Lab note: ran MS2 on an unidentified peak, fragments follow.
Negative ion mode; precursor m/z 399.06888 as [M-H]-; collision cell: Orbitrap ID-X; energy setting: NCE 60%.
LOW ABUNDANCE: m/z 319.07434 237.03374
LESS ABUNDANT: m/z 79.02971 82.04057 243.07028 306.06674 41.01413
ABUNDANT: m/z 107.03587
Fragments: 243.07028 C12H11N4S-, 82.04057 C3H4N3-, 79.02971 C4H3N2-
Formula: C19H17ClN4O2S
Rdbe: 13
Smiles: Cc1sc2c(c1C)C(c1ccc(Cl)cc1)=NC(CC(=O)O)c1nnc(C)n1-2
